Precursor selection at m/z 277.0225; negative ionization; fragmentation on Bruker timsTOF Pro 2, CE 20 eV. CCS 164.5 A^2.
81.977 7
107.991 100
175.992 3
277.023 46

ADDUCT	[M-H]-
NEUTRAL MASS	278.0296
CANDIDATE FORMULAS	C12H16Cl2OS (-0.4 ppm), C11H10N4OS2 (+0.6 ppm), C14H9F2O2P (-3.8 ppm), C8H14ClF2O4P (+4.1 ppm); 55 CHNOPSFCl formulas within 10 ppm
FORMULA	C11H10N4OS2
SMILES	CCCc1nnc(NC(=O)c2sccc2C#N)s1
